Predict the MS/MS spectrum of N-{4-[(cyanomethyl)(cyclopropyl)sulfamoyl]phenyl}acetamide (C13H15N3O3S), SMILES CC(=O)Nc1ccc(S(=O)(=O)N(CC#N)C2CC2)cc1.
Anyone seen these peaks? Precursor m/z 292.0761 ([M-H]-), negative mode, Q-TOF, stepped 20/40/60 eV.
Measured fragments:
133.0536:100 292.0761:76 118.0302:34 149.0483:26 197.0154:24 134.0251:16
91.0434:10 92.0507:4
Ion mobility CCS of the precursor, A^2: 165.5
